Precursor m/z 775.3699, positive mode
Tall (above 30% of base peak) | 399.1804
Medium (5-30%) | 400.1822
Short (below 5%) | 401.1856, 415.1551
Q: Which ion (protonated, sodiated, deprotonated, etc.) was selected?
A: [2M+Na]+
Q: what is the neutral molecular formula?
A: C22H24N4O2
Q: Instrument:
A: Bruker timsTOF Pro 2
Q: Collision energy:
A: 20/40/60 eV combined
Q: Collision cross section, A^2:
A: 272.2
